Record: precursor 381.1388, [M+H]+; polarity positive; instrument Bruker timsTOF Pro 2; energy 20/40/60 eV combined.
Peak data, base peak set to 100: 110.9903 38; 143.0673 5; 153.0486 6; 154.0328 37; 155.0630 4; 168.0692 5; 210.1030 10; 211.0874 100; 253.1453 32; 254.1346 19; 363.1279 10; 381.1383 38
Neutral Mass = 380.1307
Formula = C20H20N4O2S
Fragments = 363.1279 C20H19N4OS+; 253.1453 C15H17N4+; 211.0874 C13H11N2O+; 210.1030 C13H12N3+; 168.0692 C11H8N2+; 154.0328 C7H8NOS+; 153.0486 C7H9N2S+; 110.9903 C5H3OS+
Neutral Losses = H2O (water) to 363.1279
Groups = amide, benzene ring, thiophene, pyrazole
Smiles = O=C(NCCNC(=O)c1cc(C2CC2)nn1-c1ccccc1)c1cccs1
Name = N-{2-[(3-cyclopropyl-1-phenyl-1H-pyrazol-5-yl)formamido]ethyl}thiophene-2-carboxamide
